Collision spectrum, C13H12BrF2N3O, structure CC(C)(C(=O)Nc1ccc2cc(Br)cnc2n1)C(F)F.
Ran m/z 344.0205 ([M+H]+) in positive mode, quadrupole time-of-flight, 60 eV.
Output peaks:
65.0206 50
118.0535 9
127.0297 7
128.0371 13 C8H4N2+
179.9451 18
206.9555 100 C8H4BrN2+
223.9828 9
224.9661 15
